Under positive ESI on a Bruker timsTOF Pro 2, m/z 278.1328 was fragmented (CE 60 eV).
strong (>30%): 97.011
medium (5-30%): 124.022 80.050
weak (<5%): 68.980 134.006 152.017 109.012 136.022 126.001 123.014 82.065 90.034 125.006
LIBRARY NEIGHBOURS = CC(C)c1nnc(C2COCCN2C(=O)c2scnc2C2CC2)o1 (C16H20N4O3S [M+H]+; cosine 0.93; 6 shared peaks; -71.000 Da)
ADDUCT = [M+H]+
CANDIDATE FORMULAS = C14H19N3OS (+2.3 ppm), C9H19F4N3S (+7.0 ppm), C16H20ClNO (+7.9 ppm); 21 CHNOPSFCl formulas within 10 ppm
FORMULA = C14H19N3OS
PRECURSOR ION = C14H20N3OS+
FRAGMENTS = 124.022 C6H6NS+; 80.050 C5H6N+
SMILES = CC12CNCC1CN(C(=O)c1ncsc1C1CC1)C2
NAME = rac-4-[(3aR,6aS)-3a-methyl-octahydropyrrolo[3,4-c]pyrrole-2-carbonyl]-5-cyclopropyl-1,3-thiazole
